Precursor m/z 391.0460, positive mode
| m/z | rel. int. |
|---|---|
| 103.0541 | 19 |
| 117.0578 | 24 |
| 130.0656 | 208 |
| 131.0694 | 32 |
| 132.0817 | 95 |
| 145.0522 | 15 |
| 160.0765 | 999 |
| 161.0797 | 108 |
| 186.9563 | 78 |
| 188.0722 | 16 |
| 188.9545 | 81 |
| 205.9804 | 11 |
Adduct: [M+H]+
Formula: C18H16BrFN2O2
Precursor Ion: C18H17BrFN2O2+
Smiles: COc1cccc2[nH]cc(CC(=O)NCc3cc(Br)ccc3F)c12
Name: N-[(5-bromo-2-fluorophenyl)methyl]-2-(4-methoxy-1H-indol-3-yl)acetamide
Instrument: Bruker timsTOF Pro 2
Collision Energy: 40 eV
Ccs: 182.2
